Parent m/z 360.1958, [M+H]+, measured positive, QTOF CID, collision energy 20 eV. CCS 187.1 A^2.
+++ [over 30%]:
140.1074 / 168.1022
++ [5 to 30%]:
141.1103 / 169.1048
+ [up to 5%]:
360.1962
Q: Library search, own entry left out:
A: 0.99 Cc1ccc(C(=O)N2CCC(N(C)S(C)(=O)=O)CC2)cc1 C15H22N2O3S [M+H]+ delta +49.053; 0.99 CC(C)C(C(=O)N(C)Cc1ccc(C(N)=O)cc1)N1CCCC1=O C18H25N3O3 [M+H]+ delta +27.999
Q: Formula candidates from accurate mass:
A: C16H29N3O4S (+1.8 ppm), C11H30ClN7O2S (+4.2 ppm), C12H31ClN5O3P (+9.0 ppm); 49 CHNOPSFCl formulas within 10 ppm
Q: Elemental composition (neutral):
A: C16H29N3O4S
Q: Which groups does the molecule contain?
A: amide; lactam; sulfonamide; piperidine
Q: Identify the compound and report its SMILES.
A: CC(C)C(C(=O)N(C)C1CCN(S(C)(=O)=O)CC1)N1CCCC1=O
